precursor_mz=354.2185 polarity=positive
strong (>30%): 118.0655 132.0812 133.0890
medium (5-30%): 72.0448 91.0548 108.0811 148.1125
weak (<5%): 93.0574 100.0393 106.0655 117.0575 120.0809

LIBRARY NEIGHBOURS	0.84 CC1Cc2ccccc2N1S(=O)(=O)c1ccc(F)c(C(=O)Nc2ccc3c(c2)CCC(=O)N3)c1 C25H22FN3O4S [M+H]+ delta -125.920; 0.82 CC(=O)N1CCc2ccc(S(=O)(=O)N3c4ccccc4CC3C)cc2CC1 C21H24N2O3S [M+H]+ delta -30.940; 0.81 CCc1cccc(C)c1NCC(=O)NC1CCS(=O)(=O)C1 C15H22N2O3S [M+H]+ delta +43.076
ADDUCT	[M+H]+
CANDIDATE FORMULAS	C14H27N9S (+0.6 ppm), C21H27N3O2 (+2.5 ppm), C16H25F2N7 (-7.7 ppm), C15H32ClN3O4 (+8.7 ppm); 30 CHNOPSFCl formulas within 10 ppm
FORMULA	C21H27N3O2
FRAGMENTS	133.0890 C9H11N+, 132.0812 C9H10N+, 118.0655 C8H8N+
DIAGNOSTIC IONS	91.0548 = benzyl/tropylium
SMILES	CC(C)c1ccccc1NCC(=O)N(C)CC(=O)Nc1ccc(C)cc1
INSTRUMENT	Bruker timsTOF Pro 2
COLLISION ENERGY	60 eV
CCS	191.6
